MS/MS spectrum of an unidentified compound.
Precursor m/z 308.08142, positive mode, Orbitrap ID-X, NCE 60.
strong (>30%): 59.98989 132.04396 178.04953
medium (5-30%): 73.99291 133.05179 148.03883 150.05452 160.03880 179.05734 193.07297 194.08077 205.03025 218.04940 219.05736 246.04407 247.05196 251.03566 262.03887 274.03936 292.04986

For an [M+H]+ ion, the uncharged species has mass 308.08142 - 1.0073 = 307.0741 Da.
Within 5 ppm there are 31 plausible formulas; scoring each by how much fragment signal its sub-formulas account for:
C12H13N5O3S +0.8 ppm, 100%
C9H14FN5O4S -3.0 ppm, 82%
C7H13F4N5O2S +5.0 ppm, 85%
C12H13N5O3S is favoured by the fragmentation data (+0.8 ppm; RDBE 9).
Observed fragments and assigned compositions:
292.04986 C11H10N5O3S+, loss of CH4
274.03936 C11H8N5O2S+, loss of CH6O
262.03887 C10H8N5O2S+, loss of C2H6O
246.04407 C10H8N5OS+, loss of C2H6O2
218.04940 C9H8N5S+, loss of C3H6O3
Best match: n1c(N)sc2nnc(-c3cc(OC)c(OC)c(OC)c3)n12 [C12H13N5O3S]
